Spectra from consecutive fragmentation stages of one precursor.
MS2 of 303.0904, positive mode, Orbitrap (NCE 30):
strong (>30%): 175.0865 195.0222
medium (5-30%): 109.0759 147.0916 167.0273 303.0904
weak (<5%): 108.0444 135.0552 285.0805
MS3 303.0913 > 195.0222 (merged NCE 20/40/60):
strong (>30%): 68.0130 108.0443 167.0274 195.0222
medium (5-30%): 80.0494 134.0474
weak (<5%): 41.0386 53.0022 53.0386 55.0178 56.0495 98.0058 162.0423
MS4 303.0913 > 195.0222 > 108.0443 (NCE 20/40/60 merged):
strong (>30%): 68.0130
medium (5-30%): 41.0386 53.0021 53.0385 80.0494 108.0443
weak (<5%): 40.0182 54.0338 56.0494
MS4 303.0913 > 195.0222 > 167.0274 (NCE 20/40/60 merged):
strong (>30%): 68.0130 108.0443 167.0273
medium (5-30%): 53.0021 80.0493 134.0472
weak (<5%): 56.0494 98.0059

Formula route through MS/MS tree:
C14H15N4O2S+ -(C6H8N2)-> C8H7N2O2S+ -(CO)-> C7H7N2OS+
Question: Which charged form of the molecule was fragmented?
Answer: [M+H]+
Question: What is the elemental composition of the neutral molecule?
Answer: C14H14N4O2S
Question: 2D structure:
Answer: Cc1ccnc(NC(=O)CC2CSc3nccc(=O)n32)c1
